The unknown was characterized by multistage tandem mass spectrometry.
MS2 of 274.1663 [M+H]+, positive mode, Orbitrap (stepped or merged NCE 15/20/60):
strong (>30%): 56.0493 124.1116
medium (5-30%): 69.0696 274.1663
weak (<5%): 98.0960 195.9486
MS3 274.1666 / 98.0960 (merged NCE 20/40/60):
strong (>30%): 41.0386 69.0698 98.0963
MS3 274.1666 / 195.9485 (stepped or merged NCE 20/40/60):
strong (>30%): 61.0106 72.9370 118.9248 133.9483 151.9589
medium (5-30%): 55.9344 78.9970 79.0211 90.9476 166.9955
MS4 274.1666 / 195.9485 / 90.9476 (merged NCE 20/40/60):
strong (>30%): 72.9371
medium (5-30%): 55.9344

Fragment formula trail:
C14H20N5O+, minus C8H8N4O gives C6H12N+
- What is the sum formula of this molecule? C14H19N5O
- 2D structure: Cn1ccc(-c2noc(C3CCN3C3CCCC3)n2)n1
